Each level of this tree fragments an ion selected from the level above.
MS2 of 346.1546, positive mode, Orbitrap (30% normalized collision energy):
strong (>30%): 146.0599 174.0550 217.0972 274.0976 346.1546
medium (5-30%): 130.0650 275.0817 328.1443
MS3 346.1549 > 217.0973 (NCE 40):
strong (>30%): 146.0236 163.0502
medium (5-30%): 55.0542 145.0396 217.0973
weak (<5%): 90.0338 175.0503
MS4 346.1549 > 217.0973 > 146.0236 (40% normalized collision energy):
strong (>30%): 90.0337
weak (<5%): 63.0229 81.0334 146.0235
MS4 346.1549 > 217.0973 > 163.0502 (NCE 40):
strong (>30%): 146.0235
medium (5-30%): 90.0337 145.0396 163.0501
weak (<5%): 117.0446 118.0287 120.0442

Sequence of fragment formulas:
C21H20N3O2+ -(C9H7N)-> C12H13N2O2+ -(C4H9N)-> C8H4NO2+
C21H20N3O2+ -(C9H7N)-> C12H13N2O2+ -(C4H6)-> C8H7N2O2+
Question: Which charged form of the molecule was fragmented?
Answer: [M+H]+
Question: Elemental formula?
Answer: C21H19N3O2
Question: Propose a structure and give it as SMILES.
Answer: c1cccc2ccc(C(=O)Nc3ccccc3C3=NC(CC)CO3)nc12
